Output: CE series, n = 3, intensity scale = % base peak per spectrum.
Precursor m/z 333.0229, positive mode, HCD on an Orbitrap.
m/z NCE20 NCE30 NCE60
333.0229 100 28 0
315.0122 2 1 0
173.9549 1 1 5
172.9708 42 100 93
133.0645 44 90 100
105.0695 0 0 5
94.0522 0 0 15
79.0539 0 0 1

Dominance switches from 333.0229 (C15H14BrN2O2+) to 133.0645 (C9H9O+) across the collision energy range.
Which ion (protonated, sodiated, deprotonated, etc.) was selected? [M+H]+
Annotated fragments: 172.9708 C5H6BrN2+; 133.0645 C9H9O+; 94.0522 C5H6N2+
Proposed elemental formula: C15H13BrN2O2
Give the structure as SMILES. O=C(Cc1ccc2c(c1)CCO2)Nc1ccc(Br)cn1
